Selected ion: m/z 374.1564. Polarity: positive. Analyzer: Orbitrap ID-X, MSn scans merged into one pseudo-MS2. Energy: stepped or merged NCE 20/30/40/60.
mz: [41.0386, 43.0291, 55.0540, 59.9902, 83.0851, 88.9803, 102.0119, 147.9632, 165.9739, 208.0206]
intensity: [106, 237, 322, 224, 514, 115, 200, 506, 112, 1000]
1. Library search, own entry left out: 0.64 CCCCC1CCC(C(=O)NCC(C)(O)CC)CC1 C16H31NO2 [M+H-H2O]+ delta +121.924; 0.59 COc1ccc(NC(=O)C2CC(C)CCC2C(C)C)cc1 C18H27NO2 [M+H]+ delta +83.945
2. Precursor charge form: [M+H]+
3. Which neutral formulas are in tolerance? C16H27N3O3S2 (-0.7 ppm), C11H19F4N7O3 (+1.5 ppm), C17H20FN7S (+1.7 ppm), C18H28ClNO3S (+3.4 ppm); 39 CHNOPSFCl formulas within 5 ppm
4. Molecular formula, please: C16H27N3O3S2
5. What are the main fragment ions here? 208.0206 C5H10N3O2S2+; 147.9632 C2H2N3OS2+; 83.0851 C6H11+
6. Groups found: amide; sulfone
7. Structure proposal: C(CC)S(=O)(=O)c1nnc(NC(=O)C2CCC(CCCC)CC2)s1
